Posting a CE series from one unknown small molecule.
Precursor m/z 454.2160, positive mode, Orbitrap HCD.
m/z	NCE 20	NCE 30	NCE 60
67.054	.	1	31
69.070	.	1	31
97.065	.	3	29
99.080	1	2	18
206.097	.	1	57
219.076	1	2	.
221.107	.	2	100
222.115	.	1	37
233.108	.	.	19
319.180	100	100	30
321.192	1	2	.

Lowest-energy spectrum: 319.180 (C21H23N2O+) on top. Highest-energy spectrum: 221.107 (C15H13N2+) on top.
Q: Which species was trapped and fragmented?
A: [M+H]+
Q: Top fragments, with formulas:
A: 319.180 C21H23N2O+, 233.108 C16H13N2+, 221.107 C15H13N2+, 206.097 C15H12N+, 99.080 C6H11O+, 97.065 C6H9O+, 69.070 C5H9+, 67.054 C5H7+
Q: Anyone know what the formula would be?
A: C25H31N3O3S
Q: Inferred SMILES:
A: O=S1(=O)CCN(Cc2cc(NCC3CCOCC3)c3[nH]c(-c4ccccc4)cc3c2)CC1
